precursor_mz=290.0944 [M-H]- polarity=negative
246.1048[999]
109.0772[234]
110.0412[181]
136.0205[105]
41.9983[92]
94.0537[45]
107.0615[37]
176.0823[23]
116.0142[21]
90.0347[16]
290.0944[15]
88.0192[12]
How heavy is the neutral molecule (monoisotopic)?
291.1019
Molecular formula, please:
C14H14FN3O3
Class-specific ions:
41.9983 = cyanate
Detected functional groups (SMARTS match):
carboxylic acid; amide; benzene ring; pyrazole; aryl fluoride
Give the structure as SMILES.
Cc1nn(C)c(C)c1C(=O)Nc1ccc(F)c(C(=O)O)c1
Instrument:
Orbitrap ID-X, MSn scans merged into one pseudo-MS2
Collision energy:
stepped or merged NCE 15/20/40/60
